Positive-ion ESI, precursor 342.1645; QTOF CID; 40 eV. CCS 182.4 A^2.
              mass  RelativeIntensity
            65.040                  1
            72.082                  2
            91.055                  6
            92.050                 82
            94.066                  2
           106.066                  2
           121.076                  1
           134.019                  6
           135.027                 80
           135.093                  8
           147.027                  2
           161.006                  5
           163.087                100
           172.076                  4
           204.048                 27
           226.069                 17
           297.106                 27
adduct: [M+H]+
formula: C19H23N3OS
fragments: 297.106 C17H17N2OS+; 204.048 C11H10NOS+; 163.087 C9H11N2O+; 135.027 C8H7S+; 92.050 C6H6N+
smiles: CN(C)CCN(Cc1ccncc1)C(=O)C1CSc2ccccc21
name: N-[2-(dimethylamino)ethyl]-N-[(pyridin-4-yl)methyl]-2,3-dihydro-1-benzothiophene-3-carboxamide
